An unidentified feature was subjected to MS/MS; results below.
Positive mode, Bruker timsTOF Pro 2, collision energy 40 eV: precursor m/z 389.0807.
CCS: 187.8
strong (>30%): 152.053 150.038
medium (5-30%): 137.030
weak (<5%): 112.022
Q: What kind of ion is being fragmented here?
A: [M+H]+
Q: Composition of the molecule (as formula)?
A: C16H18F2N2O3S2
Q: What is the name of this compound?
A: N-[cyclopropyl(5-methyl-1,3-thiazol-2-yl)methyl]-4-(2,2-difluoroethoxy)benzene-1-sulfonamide
Q: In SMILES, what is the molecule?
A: c1cc(OCC(F)F)ccc1S(=O)(=O)NC(c1ncc(C)s1)C1CC1
